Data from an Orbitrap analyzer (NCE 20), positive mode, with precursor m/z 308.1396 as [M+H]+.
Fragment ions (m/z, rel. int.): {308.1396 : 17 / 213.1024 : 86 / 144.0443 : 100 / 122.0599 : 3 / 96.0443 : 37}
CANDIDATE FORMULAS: C18H17N3O2 (+0.8 ppm), C15H21ClF3N (+2.8 ppm), C10H21N5O4S (+2.9 ppm), C7H20ClF2N7O2 (-3.9 ppm), C16H22NO3P (-4.6 ppm); 16 CHNOPSFCl formulas within 5 ppm
FORMULA: C18H17N3O2
PRECURSOR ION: C18H18N3O2+
FRAGMENTS: 213.1024 C13H13N2O+, 144.0443 C9H6NO+, 96.0443 C5H6NO+
SMILES: O=C(c1cc2ccccn2c1)N1CCC(Oc2ccncc2)C1
